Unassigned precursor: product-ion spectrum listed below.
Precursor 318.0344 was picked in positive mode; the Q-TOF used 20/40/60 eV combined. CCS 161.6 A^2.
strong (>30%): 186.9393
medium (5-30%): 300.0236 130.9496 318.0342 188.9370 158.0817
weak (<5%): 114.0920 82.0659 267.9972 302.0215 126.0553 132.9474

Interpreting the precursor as [M+H]+ gives M = 318.0344 - 1.0073, i.e. 317.0271 Da.
The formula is C12H16BrNO4 (+2.7 ppm, RDBE 5).
Major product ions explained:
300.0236 C12H15BrNO3+, loss of water (H2O)
186.9393 C6H4BrO2+, loss of C6H13NO2
158.0817 C7H12NO3+, loss of C5H5BrO
130.9496 C4H4Br+, loss of C8H13NO4
114.0920 C6H12NO+, loss of C6H5BrO3
Structural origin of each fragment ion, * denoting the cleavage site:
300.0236 *CC1CC(OC)CN1C(=O)c1oc(Br)cc1C
186.9393 *C(=O)c1oc(Br)cc1C
158.0817 *C(=O)N1CC(OC)CC1CO
114.0920 *CC1CC(OC)CN1*
The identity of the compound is O=C(c1oc(Br)cc1C)N1CC(OC)CC1CO, formula C12H16BrNO4.
Similar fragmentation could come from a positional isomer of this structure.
